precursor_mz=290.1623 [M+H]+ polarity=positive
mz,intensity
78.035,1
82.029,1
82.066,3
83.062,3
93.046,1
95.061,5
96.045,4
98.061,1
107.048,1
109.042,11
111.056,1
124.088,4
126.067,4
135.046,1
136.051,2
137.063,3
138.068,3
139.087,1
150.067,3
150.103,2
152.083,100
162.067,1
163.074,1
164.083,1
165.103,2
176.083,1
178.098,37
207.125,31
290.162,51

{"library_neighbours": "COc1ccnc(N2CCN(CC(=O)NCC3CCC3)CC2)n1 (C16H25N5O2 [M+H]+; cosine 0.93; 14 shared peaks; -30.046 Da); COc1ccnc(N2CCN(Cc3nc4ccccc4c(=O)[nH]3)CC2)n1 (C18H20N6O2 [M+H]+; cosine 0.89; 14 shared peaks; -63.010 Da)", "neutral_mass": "289.1539", "candidate_formulas": "C11H20FN5O3 (0.0 ppm), C14H19N5O2 (+4.0 ppm), C11H23ClF3N3 (+6.1 ppm); 15 CHNOPSFCl formulas within 10 ppm", "formula": "C14H19N5O2", "fragments": "124.088 C6H10N3+, 109.042 C5H5N2O+, 96.045 C5H6NO+, 95.061 C5H7N2+, 83.062 C4H7N2+", "groups": "methoxy, tertiary amine, piperazine, pyrimidine", "smiles": "COc1ccnc(N2CCN(Cc3cc(C)on3)CC2)n1", "instrument": "Bruker timsTOF Pro 2", "collision_energy": "20/40/60 eV combined", "ccs": "168.6"}
